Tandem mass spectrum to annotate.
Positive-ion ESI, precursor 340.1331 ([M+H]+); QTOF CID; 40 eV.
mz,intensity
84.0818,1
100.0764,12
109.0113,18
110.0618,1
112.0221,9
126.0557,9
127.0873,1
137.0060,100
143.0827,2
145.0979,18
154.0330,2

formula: C15H21N3O4S
groups: amide, alcohol, piperidine, thiophene
smiles: CC(=O)NC(CC(=O)N1CCCC(O)(C(N)=O)C1)c1cccs1
